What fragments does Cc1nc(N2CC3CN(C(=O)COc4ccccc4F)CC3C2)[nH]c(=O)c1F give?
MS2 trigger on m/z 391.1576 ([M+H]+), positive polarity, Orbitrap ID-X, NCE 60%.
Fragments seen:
Tall (over 30%)	170.072 [C7H9FN3O+]	208.088 [C10H11FN3O+]	194.072 [C9H9FN3O+]
Medium (5 to 30%)	44.049 [C2H6N+]	149.023	156.057 [C6H7FN3O+]	237.115 [C11H14FN4O+]	94.065 [C6H8N+]
